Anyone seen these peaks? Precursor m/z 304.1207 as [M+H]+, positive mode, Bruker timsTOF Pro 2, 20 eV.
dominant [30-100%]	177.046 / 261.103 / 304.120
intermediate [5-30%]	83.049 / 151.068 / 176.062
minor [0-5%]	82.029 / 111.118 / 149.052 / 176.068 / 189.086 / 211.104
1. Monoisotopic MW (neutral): 303.1132
2. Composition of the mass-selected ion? C14H15FN5O2+
3. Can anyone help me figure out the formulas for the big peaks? 83.049 C5H7O+, 82.029 C4H4NO+
4. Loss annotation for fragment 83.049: C9H8FN5O
5. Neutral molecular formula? C14H14FN5O2
6. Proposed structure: Cc1nnnn1-c1ccc(C(=O)N2C3COCC2C3)c(F)c1
